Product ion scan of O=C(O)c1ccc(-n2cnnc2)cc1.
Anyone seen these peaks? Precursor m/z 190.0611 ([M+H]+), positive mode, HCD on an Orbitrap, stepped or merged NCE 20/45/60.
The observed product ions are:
[190.061, 100]
[65.039, 32]
[107.049, 8]
[148.039, 6]
[104.049, 4]
[116.049, 3]
[135.044, 3]
[95.049, 3]
[70.040, 3]
[119.060, 3]
[146.071, 3]
[92.049, 2]
